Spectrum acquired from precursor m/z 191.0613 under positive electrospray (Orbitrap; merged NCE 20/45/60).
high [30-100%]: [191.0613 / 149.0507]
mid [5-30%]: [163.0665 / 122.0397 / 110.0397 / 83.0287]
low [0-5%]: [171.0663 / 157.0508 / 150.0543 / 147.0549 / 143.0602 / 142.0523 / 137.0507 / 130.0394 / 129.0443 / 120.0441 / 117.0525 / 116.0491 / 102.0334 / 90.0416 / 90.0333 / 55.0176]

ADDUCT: [M+H-H2O]+
FORMULA: C10H9FN2O2
SMILES: O=C(O)CCc1nc2c(F)cccc2[nH]1
